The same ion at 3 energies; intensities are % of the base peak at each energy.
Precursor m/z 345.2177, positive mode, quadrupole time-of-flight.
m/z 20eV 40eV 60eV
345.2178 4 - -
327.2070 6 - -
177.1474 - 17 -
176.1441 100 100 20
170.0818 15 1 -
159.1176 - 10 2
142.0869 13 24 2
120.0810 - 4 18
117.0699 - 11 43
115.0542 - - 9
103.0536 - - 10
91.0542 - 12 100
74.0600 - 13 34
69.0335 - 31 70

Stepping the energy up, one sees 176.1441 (C12H18N+) lose its lead to 91.0542 (C7H7+).
ADDUCT	[M+H]+
FRAGMENTS	176.1441 C12H18N+, 170.0818 C8H12NO3+, 142.0869 C7H12NO2+, 120.0810 C8H10N+, 117.0699 C9H9+, 91.0542 C7H7+, 74.0600 C3H8NO+, 69.0335 C4H5O+
FORMULA	C20H28N2O3
SMILES	CC(O)C(NC(=O)C1CC1)C(=O)N1CC(c2ccccc2)C(C)(C)C1
